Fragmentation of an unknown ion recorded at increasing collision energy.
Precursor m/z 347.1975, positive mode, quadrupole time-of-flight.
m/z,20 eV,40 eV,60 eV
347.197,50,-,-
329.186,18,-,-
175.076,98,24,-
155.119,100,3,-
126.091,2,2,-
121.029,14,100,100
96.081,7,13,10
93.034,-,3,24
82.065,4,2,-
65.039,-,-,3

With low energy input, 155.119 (C8H15N2O+) is the prominent product ion; with high energy input, 121.029 (C7H5O2+) is.
1. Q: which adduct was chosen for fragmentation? [M+H]+
2. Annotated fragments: 329.186 C19H25N2O3+, 175.076 C11H11O2+, 155.119 C8H15N2O+, 121.029 C7H5O2+, 96.081 C6H10N+, 93.034 C6H5O+
3. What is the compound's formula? C19H26N2O4
4. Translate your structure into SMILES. CNC(=O)CC1(O)CCCN(C(=O)c2ccc(OC3CCC3)cc2)C1
